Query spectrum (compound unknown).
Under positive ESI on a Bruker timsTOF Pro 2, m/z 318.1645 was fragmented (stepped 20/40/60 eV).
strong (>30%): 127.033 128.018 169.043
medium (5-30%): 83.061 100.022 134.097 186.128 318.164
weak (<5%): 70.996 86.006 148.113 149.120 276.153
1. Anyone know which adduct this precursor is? [M+H]+
2. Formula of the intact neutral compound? C17H23N3OS
3. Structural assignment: C(c1csc(N(C)C(C)=O)n1)N(CC)c1cc(C)ccc1C
